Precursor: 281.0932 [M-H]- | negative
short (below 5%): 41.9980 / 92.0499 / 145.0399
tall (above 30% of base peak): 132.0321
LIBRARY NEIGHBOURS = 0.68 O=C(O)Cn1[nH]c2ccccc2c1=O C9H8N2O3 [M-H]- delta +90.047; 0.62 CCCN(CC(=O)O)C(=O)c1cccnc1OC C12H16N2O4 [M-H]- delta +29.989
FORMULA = C16H14N2O3
RDBE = 11
CLASS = Organoheterocyclic compounds > Benzopyrazoles > Indazoles
SMILES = O=C(O)COc1nn(Cc2ccccc2)c2ccccc12
NAME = bendazac
INSTRUMENT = Orbitrap ID-X
COLLISION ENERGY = NCE 60%
